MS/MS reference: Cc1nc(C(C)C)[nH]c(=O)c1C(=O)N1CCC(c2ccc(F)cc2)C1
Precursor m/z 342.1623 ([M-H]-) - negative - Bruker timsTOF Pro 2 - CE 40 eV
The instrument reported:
mz	342.1627	220.1092	207.1014	194.0937	179.0829	177.0673	176.0824	164.0955	151.0878	150.0800	149.0704	123.0563	122.0848	122.0481	109.0411
Relative intensity	0.97	0.04	0.02	0.48	0.04	0.31	0.08	0.22	1.00	0.19	0.04	0.03	0.04	0.02	0.03
CCS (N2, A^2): 187.7
